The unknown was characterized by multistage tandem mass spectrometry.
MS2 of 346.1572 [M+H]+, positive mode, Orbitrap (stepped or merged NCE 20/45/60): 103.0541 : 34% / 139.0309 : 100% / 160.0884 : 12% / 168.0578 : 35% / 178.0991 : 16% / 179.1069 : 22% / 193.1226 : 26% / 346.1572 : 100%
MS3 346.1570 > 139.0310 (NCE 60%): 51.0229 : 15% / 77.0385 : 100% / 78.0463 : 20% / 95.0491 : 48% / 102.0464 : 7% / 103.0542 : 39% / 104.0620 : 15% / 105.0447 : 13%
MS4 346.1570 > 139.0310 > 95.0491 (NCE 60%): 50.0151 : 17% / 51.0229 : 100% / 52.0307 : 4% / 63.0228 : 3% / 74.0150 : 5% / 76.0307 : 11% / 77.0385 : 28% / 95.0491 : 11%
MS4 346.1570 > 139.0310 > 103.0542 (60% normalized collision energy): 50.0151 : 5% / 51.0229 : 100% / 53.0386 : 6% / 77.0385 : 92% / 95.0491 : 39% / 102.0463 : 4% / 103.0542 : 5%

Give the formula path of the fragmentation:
C20H25ClNO2+ -(C12H17NO2)-> C8H8Cl+ -(ClH)-> C8H7+
formula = C20H24ClNO2
class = Organoheterocyclic compounds > Tetrahydroisoquinolines
smiles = COc1cc2c(cc1OC)C(C)N(CCc1ccc(Cl)cc1)CC2
